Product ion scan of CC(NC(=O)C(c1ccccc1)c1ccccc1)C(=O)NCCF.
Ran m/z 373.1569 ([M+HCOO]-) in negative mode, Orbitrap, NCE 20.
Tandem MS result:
# +++ (30-100%)
159.058 [C6H8FN2O2-] 167.087 [C13H11-]
# ++ (5-30%)
44.998 139.052 [C6H7N2O2-] 327.152 [C19H20FN2O2-]
# + (0-5%)
307.146 [C19H19N2O2-]
